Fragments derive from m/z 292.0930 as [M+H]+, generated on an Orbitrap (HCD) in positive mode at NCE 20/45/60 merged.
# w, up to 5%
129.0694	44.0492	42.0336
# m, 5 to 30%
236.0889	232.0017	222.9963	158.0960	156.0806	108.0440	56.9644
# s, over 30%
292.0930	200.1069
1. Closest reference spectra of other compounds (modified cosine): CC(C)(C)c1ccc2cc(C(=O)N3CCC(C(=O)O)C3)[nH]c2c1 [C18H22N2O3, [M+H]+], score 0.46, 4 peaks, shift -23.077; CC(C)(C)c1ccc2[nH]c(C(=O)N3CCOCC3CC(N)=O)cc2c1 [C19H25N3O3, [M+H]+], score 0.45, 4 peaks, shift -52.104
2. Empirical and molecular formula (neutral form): C13H13N3O5
3. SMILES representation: CC(=O)N1CC2CC(C1)c1cc([N+](=O)[O-])c([N+](=O)[O-])cc12
